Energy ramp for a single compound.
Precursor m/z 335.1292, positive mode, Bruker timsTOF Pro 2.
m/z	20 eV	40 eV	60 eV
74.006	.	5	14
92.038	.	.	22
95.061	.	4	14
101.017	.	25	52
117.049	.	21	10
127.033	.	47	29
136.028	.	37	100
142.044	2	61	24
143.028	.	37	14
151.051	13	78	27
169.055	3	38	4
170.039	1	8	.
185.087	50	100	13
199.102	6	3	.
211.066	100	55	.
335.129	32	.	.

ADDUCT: [M+H]+
FRAGMENTS: 211.066 C8H11N4OS+; 185.087 C7H13N4S+; 169.055 C6H9N4S+; 151.051 C7H7N2O2+; 142.044 C5H8N3S+; 127.033 C5H7N2S+; 101.017 C3H5N2S+; 95.061 C5H7N2+
FORMULA: C14H18N6O2S
SMILES: COc1ncccc1NC(=O)N1CCN(c2nc(C)ns2)CC1
NAME: N-(2-methoxypyridin-3-yl)-4-(3-methyl-1,2,4-thiadiazol-5-yl)piperazine-1-carboxamide
